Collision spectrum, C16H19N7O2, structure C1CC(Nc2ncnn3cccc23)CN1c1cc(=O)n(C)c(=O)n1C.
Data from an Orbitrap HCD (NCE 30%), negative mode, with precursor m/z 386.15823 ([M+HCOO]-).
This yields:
m/z 133.05219 : 935 | 173.08456 : 488 | 340.15476 : 1000.
